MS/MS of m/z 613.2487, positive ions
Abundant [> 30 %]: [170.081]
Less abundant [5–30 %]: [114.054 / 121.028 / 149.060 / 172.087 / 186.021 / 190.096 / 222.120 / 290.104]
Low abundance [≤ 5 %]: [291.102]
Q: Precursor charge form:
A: [2M+H]+
Q: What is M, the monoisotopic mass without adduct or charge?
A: 306.1216
Q: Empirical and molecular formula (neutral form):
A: C15H18N2O5
Q: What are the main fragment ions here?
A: 290.104 C15H16NO5+; 170.081 C8H12NO3+; 149.060 C9H9O2+
Q: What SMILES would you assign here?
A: C1CCN(C(=O)CCOc2ccc(C(N)=O)cc2)C1C(=O)O
Q: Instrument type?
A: Bruker timsTOF Pro 2
Q: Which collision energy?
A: 60 eV
Q: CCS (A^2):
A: 230.6
